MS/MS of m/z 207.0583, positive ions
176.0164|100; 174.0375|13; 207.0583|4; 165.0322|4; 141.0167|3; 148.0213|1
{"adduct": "[M+H]+", "formula": "C10H10N2OS", "fragments": "176.0164 C9H6NOS+", "instrument": "Orbitrap ID-X", "collision_energy": "NCE 15%"}
